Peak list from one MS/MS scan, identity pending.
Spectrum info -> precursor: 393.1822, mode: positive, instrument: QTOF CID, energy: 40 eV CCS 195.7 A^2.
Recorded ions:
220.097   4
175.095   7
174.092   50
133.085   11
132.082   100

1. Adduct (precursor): [M+H]+
2. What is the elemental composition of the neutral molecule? C23H24N2O4
3. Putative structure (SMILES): c1(C(=O)O)cccc2c1CCN(C(=O)CC1c3ccccc3CCN1C(C)=O)C2
